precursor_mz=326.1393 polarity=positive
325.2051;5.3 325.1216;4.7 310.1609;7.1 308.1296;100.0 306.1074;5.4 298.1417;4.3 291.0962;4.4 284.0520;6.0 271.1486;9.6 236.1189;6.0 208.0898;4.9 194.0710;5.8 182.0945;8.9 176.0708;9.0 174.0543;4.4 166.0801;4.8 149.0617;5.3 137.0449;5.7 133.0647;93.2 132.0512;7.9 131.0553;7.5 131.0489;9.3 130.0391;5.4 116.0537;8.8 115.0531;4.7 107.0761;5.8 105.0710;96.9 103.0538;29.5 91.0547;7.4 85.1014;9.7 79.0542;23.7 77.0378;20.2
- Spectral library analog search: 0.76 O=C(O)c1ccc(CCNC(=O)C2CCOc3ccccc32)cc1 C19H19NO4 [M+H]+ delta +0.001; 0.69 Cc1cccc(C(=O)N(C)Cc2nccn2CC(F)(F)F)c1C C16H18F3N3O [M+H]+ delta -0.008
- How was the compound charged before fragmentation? [M+H]+
- Predicted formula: C19H19NO4
- Assign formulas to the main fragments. 308.1296 C19H18NO3+, 133.0647 C9H9O+, 105.0710 C8H9+
- Candidate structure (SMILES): O=C(O)c1cccc(CCNC(=O)C2COc3ccccc3C2)c1
- Instrument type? Bruker timsTOF Pro 2
- Energy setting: 20/40/60 eV combined
- Collision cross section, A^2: 190.4
